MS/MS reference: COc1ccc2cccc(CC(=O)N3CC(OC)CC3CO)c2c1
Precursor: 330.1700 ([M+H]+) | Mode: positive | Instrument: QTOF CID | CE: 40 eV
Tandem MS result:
171.081 (1000)  132.103 (191)  114.092 (101)
100.076 (93)  82.066 (76)  128.063 (42)
156.058 (29)
